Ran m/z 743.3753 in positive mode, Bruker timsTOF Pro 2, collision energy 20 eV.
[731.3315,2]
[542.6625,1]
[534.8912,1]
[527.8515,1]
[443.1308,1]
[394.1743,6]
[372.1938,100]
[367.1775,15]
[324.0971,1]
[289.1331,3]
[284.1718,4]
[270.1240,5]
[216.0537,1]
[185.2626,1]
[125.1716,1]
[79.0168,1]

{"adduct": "[2M+H]+", "formula": "C20H25N3O4", "fragments": "372.1938 C20H26N3O4+; 270.1240 C15H16N3O2+", "groups": "amide, benzene ring", "smiles": "Cc1noc(C)c1CC(=O)Nc1ccc2c(c1)N(C(=O)C(C)(C)C)CCO2"}
